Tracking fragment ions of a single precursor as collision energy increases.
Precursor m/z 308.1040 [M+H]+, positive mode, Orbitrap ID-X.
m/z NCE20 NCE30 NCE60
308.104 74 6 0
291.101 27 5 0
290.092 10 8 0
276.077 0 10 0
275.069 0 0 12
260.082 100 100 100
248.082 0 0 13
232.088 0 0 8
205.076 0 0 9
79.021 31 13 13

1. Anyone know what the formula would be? C17H13N3O3
2. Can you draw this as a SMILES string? COc1ccc2[nH]c(O)c(-c3[nH]c4ccccc4c3N=O)c2c1
